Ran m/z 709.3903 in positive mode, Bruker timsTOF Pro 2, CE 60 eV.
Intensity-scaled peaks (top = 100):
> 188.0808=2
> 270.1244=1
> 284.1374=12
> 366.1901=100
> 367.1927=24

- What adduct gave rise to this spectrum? [2M+Na]+
- Neutral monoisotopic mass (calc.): 343.2008
- Formula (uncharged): C18H25N5O2
- What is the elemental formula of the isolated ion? C36H50N10NaO4+
- Can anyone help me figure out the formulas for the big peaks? 366.1901 C18H25N5NaO2+; 284.1374 C14H19N3NaO2+
- Proposed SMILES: CN(C)c1ccnc(C(=O)NC(c2nccn2C)C2CCOCC2)c1
